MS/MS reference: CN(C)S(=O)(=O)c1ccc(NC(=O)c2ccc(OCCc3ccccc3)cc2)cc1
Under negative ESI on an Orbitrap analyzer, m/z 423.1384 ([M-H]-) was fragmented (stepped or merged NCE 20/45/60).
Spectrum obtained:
strong (>30%): 317.0603 [C15H13N2O4S-] 423.1384 [C23H23N2O4S-]
medium (5-30%): 122.0246 209.0486 [C13H7NO2-] 210.0562 [C13H8NO2-] 212.0356 224.0719 [C14H10NO2-] 284.1084 314.1190 [C21H16NO2-] 315.1267 [C21H17NO2-] 318.0678 [C15H14N2O4S-]
weak (<5%): 41.9984 [CNO-] 93.0345 [C6H5O-] 226.0511 242.0458 331.1214
